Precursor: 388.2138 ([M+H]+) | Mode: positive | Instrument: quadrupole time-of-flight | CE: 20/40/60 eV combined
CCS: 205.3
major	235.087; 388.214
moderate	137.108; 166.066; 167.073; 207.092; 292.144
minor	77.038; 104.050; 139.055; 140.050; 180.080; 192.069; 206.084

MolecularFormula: C23H25N5O
Suggested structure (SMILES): Cc1cc(C)n(CCCNC(=O)c2ccc3c(c2)nc(C)n3-c2ccccc2)n1
